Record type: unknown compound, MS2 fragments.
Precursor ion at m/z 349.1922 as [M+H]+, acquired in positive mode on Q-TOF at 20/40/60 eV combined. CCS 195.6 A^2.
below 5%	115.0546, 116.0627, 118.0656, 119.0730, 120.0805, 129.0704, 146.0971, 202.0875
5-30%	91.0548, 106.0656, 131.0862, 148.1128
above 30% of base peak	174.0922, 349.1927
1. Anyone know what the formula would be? C22H24N2O2
2. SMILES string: O=C(Cc1ccc(N2CCCC2=O)cc1)N1CCC(c2ccccc2)C1
